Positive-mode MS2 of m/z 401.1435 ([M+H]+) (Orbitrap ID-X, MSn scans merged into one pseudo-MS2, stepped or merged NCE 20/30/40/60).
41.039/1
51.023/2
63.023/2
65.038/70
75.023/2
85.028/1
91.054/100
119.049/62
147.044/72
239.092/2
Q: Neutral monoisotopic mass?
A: 400.1369
Q: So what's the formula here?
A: C18H24O10
Q: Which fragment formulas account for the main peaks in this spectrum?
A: 147.044 C9H7O2+; 119.049 C8H7O+; 91.054 C7H7+; 65.038 C5H5+
Q: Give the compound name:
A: Regaloside A
Q: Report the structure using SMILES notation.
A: O=C(C=Cc1ccc(O)cc1)OCC(O)COC1OC(CO)C(O)C(O)C1O
Q: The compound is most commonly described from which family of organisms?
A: Liliaceae
